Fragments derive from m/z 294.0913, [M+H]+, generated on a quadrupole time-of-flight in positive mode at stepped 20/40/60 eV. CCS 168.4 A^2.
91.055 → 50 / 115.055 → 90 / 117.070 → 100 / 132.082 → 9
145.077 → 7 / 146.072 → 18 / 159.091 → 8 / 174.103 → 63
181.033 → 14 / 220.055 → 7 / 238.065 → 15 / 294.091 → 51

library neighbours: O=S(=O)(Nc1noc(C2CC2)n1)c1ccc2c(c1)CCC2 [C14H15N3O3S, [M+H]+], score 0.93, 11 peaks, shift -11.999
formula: C13H15N3O3S
fragments: 117.070 C9H9+; 115.055 C9H7+; 91.055 C7H7+
smiles: CCc1nc(NS(=O)(=O)c2ccc3c(c2)CCC3)no1
